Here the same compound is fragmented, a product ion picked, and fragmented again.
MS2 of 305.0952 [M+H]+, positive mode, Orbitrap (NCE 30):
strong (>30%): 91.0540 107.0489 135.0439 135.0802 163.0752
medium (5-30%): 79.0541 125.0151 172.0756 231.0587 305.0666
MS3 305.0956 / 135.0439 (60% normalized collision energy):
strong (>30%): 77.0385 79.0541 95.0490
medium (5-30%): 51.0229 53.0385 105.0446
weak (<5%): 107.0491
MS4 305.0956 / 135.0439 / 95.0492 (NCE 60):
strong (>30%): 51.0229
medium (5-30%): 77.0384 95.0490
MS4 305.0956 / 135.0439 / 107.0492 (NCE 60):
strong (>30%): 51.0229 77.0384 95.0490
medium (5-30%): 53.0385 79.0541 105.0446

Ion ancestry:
C15H17N2O3S+, minus C7H10N2OS gives C8H7O2+, minus C2O gives C6H7O+
C15H17N2O3S+, minus C7H10N2OS gives C8H7O2+, minus CO gives C7H7O+
Q: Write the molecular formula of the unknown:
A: C15H16N2O3S
Q: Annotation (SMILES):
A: CCOC(=O)C(Sc1nc(=O)cc(C)[nH]1)c1ccccc1
Q: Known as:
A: ETHYL 2-[(4-HYDROXY-6-METHYLPYRIMIDIN-2-YL)SULFANYL]-2-PHENYLACETATE
